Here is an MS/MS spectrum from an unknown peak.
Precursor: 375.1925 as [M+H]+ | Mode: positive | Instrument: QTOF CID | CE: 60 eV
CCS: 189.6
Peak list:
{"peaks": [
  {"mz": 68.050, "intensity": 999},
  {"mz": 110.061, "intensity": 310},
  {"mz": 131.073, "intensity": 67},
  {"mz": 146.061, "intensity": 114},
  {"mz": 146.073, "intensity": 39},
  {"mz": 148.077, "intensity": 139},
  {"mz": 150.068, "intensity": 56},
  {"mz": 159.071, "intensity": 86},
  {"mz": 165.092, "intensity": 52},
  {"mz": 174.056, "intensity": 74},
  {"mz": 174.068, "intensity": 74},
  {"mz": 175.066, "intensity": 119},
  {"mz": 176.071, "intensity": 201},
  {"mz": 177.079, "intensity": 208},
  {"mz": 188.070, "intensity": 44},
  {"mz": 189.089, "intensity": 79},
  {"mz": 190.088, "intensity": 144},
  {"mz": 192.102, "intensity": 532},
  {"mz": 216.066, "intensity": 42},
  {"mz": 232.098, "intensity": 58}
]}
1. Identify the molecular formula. C20H26N2O5
2. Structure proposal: COC(=O)CC1c2cc(OC)c(OC)cc2CCN1Cc1c(C)noc1C
3. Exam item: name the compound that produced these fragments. methyl 2-{2-[(3,5-dimethyl-1,2-oxazol-4-yl)methyl]-6,7-dimethoxy-1,2,3,4-tetrahydroisoquinolin-1-yl}acetate
